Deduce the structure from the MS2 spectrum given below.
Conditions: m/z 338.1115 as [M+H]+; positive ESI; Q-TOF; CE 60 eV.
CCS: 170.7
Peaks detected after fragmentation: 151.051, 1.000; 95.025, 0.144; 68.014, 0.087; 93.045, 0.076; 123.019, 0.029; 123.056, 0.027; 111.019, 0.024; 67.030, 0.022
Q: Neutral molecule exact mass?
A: 337.1038
Q: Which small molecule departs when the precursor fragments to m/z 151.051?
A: C9H8F3N
Q: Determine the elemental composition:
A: C16H14F3N3O2
Q: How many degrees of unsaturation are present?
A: 10
Q: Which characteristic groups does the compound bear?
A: amide, benzene ring, pyrazole, trifluoromethyl
Q: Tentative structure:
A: O=C(c1cc2n(n1)CCCO2)N1CCc2c1cccc2C(F)(F)F
